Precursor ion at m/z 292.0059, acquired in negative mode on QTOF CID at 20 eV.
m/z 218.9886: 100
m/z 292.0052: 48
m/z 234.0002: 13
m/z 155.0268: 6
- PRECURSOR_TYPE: [M-H]-
- Enter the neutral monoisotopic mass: 293.0125
- Formula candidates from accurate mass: C10H12ClNO5S (+2.4 ppm), C10H13FNO2PS2 (+7.6 ppm), C7H16ClNO5S2 (-9.1 ppm); 56 CHNOPSFCl formulas within 10 ppm
- Neutral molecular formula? C10H12ClNO5S
- Which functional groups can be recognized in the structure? carboxylic acid; methoxy; sulfonamide; benzene ring; aryl chloride
- Which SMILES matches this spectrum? COCc1cc(Cl)cc(S(=O)(=O)NCC(=O)O)c1
